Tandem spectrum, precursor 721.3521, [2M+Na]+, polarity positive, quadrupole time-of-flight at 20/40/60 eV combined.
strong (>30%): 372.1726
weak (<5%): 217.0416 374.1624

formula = C18H27N3O2S
